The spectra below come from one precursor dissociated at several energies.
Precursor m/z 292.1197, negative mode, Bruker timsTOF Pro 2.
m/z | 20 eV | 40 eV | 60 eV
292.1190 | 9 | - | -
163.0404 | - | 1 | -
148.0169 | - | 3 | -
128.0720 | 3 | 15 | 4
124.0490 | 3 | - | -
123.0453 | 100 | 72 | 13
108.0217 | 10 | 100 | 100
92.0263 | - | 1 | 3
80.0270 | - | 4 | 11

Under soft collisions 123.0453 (C7H7O2-) leads; under hard collisions 108.0217 (C6H4O2-) leads.
adduct	[M-H]-
formula	C15H19NO5
smiles	C1CCN(C(=O)COc2cccc(OC)c2)C1(C)C(=O)O
name	1-[2-(3-methoxyphenoxy)acetyl]-2-methylpyrrolidine-2-carboxylic acid
